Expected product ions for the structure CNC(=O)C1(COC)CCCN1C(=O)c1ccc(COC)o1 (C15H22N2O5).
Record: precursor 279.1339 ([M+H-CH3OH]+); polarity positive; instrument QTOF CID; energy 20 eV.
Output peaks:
strong (>30%): 279.135
medium (5-30%): 220.097 139.040 252.124 238.107 236.092
weak (<5%): 123.092 248.095
CCS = 163.4
